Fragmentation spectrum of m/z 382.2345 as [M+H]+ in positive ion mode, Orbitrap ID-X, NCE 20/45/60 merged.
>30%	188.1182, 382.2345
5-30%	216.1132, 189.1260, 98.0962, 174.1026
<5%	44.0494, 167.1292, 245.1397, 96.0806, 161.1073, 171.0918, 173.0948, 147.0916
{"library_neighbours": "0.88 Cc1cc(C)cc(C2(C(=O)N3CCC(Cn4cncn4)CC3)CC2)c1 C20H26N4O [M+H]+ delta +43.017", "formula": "C20H27N7O", "precursor_ion": "C20H28N7O+", "smiles": "Cc1nc2c(c(C)nn2C)c(C)c1CC(=O)N1CCCC(Cn2ccnn2)C1"}
